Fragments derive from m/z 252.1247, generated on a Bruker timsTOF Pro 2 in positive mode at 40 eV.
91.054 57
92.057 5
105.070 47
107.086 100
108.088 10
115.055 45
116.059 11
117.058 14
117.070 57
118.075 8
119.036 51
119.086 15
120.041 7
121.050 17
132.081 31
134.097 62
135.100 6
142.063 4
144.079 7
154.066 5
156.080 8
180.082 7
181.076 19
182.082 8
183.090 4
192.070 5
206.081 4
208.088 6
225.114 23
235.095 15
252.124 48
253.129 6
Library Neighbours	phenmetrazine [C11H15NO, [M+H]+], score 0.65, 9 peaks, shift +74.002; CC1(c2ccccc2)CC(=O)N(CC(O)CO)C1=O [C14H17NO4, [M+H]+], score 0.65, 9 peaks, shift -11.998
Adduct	[M+H]+
Formula	C14H13N5
Fragments	134.097 C9H12N+, 117.070 C9H9+, 107.086 C8H11+
Smiles	Cc1ccc2c(c1)CN(c1ncnc3[nH]ncc13)C2
